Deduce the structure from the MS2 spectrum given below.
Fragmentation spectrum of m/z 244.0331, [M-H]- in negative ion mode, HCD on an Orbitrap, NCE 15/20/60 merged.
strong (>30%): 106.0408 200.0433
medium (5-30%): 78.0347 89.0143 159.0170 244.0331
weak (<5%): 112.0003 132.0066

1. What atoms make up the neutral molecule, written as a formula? C9H6F3N3O2
2. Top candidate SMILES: Cc1cc2nc(C(=O)O)cc(C(F)(F)F)n2n1
3. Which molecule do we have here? 2-methyl-7-(trifluoromethyl)pyrazolo[1,5-a]pyrimidine-5-carboxylic acid
